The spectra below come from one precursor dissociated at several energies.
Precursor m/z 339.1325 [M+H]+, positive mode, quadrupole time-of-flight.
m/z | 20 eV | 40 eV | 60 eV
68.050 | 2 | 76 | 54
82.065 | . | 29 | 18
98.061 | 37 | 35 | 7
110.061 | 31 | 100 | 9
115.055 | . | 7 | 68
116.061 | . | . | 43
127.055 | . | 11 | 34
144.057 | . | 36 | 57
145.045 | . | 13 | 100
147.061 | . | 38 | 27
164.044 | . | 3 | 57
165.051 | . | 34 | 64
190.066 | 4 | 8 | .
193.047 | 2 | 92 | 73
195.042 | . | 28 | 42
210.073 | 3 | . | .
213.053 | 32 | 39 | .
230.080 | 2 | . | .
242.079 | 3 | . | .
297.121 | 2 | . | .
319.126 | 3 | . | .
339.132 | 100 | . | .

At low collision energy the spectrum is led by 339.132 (C17H18F3N2O2+); at high energy, 145.045 (C10H6F+) takes over.
Assigned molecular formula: C17H17F3N2O2. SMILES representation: Cc1noc(C)c1CNC(=O)C1CC1c1ccccc1C(F)(F)F.
